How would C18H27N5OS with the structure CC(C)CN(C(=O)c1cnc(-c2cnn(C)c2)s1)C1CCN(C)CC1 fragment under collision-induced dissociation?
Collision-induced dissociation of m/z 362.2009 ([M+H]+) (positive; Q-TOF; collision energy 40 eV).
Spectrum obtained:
+++ (> 30 %)	98.0972 [C6H12N+], 164.0283 [C7H6N3S+], 192.0231 [C8H6N3OS+]
+ (≤ 5 %)	70.0663 [C4H8N+], 96.0817 [C6H10N+]
CCS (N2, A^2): 194.3
